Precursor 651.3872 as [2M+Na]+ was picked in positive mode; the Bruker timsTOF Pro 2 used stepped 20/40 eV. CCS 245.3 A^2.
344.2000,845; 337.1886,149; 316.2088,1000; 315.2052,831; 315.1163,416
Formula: C19H26N2O2
Fragments: 337.1886 C19H26N2NaO2+
